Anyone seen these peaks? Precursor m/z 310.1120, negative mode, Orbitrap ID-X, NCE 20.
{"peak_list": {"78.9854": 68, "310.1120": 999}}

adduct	[M-H]-
precursor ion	C15H20NO4S-
formula	C15H21NO4S
groups	amide; sulfone; phenol; benzene ring
smiles	CS(=O)(=O)C1CCCN(C(=O)Cc2ccc(O)cc2)CC1
